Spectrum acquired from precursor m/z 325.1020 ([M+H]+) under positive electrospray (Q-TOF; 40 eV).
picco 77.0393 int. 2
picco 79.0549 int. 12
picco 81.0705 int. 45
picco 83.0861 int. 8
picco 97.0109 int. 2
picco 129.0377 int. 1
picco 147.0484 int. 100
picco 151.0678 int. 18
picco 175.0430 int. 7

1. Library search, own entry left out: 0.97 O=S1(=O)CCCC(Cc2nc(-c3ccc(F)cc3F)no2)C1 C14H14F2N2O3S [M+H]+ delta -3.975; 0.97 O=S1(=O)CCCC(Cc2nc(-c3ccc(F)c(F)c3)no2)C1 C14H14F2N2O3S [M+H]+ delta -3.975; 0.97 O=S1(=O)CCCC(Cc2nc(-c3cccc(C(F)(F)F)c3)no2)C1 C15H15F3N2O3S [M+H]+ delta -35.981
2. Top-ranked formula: C15H17FN2O3S
3. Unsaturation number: 8
4. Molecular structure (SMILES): Cc1ccc(F)c(-c2noc(CC3CCCS(=O)(=O)C3)n2)c1
